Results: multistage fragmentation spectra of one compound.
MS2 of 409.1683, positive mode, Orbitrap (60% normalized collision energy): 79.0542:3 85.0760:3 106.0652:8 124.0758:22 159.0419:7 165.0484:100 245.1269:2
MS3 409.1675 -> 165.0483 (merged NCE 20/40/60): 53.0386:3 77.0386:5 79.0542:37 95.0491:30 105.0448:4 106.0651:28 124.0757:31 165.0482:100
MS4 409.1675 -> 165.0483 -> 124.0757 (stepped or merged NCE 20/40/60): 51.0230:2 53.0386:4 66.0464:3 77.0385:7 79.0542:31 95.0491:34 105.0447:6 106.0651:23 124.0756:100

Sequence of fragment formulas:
C20H24F3N4S+ -(C12H15F3N2)-> C8H9N2S+
1. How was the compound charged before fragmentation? [M+H]+
2. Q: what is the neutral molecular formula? C20H23F3N4S
3. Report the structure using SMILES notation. Cc1cc(C)nc(NC(=S)N2CCN(Cc3ccc(C(F)(F)F)cc3)CC2)c1
